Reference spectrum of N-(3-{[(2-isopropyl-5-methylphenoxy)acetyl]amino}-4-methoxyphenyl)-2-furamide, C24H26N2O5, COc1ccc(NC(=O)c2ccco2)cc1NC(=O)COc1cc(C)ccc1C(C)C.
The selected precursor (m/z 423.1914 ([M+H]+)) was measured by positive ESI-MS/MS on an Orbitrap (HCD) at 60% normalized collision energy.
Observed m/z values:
95.0124/17.7 "C5H3O2+"|105.0696/27.7 "C8H9+"|121.0645/11.2 "C8H9O+"|135.0802/48.1 "C9H11O+"|162.0423/20.6 "C8H6N2O2+"|177.0660/100.0 "C9H9N2O2+"|202.0739/15.3 "C11H10N2O2+"|230.0692/12.8 "C12H10N2O3+"
